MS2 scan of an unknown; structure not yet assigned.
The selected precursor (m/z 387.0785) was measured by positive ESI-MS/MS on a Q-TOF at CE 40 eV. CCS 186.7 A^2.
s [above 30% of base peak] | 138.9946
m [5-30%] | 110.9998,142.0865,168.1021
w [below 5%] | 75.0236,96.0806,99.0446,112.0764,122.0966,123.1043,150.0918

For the [M+H]+ case the neutral comes to 387.0785 - 1.0073 = 386.0712 Da.
200 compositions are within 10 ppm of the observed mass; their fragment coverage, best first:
C17H14F4N2O2S 0.0 ppm, 100%
C16H17Cl2FN4O2 -0.1 ppm, 100%
C14H18N4O5S2 -1.7 ppm, 100%
C16H19ClN2O5S +2.3 ppm, 100%
Fragment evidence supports C16H19ClN2O5S and C14H18N4O5S2 equally; accepted formula C16H19ClN2O5S at +2.3 ppm with RDBE 8.
Reading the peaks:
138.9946 C7H4ClO+, loss of C9H16N2O4S
110.9998 C6H4Cl+, loss of C10H16N2O5S
Note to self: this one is O=C(O)C1CCCN(S(=O)(=O)C2CN(C(=O)c3cccc(Cl)c3)C2)C1, C16H19ClN2O5S.
